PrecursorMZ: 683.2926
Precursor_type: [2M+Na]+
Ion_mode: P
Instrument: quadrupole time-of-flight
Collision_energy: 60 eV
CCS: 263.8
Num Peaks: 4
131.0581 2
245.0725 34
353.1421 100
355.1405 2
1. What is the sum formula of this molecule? C17H22N4OS
2. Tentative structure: Cc1cccnc1NC(=O)C1CCCN(c2nc(C)c(C)s2)C1
